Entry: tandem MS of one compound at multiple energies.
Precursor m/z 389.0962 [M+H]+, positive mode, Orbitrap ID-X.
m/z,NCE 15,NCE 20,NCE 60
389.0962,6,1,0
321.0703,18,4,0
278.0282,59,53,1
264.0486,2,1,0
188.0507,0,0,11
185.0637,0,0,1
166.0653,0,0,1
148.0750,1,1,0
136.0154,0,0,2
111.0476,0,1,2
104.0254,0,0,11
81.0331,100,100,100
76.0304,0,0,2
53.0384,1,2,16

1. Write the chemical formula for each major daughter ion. 321.0703 C15H14FN2O3S+; 278.0282 C13H9FNO3S+; 104.0254 C7H4O+; 81.0331 C5H5O+; 53.0384 C4H5+
2. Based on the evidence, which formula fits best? C19H17FN2O4S
3. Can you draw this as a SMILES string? CN(Cc1ccco1)C(=O)c1cccc(S(=O)(=O)Nc2ccccc2F)c1
